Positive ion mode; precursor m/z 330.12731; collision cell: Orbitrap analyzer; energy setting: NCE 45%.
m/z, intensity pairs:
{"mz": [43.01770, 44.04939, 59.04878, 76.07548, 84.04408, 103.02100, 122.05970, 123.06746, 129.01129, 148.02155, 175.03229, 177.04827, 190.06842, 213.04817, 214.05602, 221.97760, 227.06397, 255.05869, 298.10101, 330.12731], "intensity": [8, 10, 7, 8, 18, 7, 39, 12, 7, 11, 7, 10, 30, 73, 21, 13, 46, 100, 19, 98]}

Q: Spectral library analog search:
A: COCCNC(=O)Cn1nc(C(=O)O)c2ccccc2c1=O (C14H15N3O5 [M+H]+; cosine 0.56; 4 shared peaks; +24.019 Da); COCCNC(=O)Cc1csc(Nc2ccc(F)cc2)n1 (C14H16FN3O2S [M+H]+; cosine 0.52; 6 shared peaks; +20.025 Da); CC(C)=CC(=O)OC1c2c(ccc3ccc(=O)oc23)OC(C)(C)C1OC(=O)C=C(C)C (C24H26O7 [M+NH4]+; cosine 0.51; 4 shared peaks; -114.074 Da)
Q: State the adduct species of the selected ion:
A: [M+H]+
Q: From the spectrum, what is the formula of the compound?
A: C17H19N3O2S
Q: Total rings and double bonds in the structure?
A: 10
Q: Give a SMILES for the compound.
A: C(Cc1csc2nc(-c3ccccc3)cn12)C(=O)NCCOC
